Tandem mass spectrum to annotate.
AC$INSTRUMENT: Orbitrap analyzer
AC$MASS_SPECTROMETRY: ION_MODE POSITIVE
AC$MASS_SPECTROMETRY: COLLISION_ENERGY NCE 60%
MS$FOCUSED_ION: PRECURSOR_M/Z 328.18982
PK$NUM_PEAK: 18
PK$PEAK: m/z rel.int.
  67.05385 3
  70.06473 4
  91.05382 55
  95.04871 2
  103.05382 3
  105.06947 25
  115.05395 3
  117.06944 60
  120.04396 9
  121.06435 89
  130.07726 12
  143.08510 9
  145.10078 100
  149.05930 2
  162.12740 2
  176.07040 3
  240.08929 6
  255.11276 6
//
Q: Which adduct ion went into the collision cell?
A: [M+H]+
Q: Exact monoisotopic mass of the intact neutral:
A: 327.1834
Q: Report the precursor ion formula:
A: C20H26NO3+
Q: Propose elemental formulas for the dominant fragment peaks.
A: 145.10078 C11H13+; 143.08510 C11H11+; 130.07726 C10H10+; 121.06435 C8H9O+; 120.04396 C7H6NO+; 117.06944 C9H9+; 105.06947 C8H9+; 91.05382 C7H7+
Q: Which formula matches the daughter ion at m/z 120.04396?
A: C7H6NO+
Q: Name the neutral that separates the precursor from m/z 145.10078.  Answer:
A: C9H13NO3
Q: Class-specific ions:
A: 91.05382 = benzyl/tropylium
Q: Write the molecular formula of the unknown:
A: C20H25NO3
Q: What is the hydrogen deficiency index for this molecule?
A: 9
Q: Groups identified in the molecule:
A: amide, alcohol, methoxy, benzene ring
Q: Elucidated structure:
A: COc1cccc(CC(=O)NCC(C)(O)CCc2ccccc2)c1
